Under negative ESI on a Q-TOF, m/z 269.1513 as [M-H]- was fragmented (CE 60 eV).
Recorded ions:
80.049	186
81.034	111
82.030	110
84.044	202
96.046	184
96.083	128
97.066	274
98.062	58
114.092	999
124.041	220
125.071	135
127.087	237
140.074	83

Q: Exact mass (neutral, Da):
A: 270.1580
Q: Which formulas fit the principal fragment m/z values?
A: 127.087 C6H11N2O-; 124.041 C6H6NO2-; 114.092 C6H12NO-; 97.066 C6H9O-; 84.044 C4H6NO-
Q: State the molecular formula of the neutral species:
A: C13H22N2O4
Q: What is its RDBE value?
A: 4
Q: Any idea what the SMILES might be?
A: CN1CC(NC(=O)CC(C)(C)CC(=O)O)CCC1=O
